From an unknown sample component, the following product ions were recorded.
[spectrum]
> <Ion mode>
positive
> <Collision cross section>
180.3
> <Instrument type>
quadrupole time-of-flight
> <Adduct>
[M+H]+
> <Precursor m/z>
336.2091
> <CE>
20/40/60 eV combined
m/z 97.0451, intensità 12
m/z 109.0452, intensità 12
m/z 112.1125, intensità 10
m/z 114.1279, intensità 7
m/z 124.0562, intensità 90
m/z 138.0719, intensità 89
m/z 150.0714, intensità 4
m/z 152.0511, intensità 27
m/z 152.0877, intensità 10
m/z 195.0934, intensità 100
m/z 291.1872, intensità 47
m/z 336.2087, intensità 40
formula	C18H26FN3O2
smiles	CC1CCCC(C)N1C(=O)CN(C)C(C(N)=O)c1cccc(F)c1
name	2-{[2-(2,6-dimethylpiperidin-1-yl)-2-oxoethyl](methyl)amino}-2-(3-fluorophenyl)acetamide
